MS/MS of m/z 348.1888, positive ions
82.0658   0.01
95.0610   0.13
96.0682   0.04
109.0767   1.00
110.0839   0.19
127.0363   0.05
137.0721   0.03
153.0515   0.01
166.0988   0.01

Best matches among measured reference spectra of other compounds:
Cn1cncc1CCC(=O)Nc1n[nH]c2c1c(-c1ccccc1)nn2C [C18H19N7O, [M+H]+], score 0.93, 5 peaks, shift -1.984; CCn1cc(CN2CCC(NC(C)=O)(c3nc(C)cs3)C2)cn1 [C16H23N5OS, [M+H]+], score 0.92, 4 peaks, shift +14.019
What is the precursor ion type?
[M+H]+
Possible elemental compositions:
C19H23F2N3O (+1.7 ppm), C11H22FN9O3 (-4.1 ppm), C16H30ClN3OS (+4.9 ppm), C10H27ClFN7O3 (-9.4 ppm); 36 CHNOPSFCl formulas within 10 ppm
Neutral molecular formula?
C19H23F2N3O
Label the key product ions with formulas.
127.0363 C7H5F2+
Canonical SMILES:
Cn1cncc1CCC(=O)NCC1(c2cccc(F)c2F)CCCC1
Best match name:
N-{[1-(2,3-difluorophenyl)cyclopentyl]methyl}-3-(1-methyl-1H-imidazol-5-yl)propanamide
Which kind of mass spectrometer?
Bruker timsTOF Pro 2
CE:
60 eV
CCS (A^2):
175.7
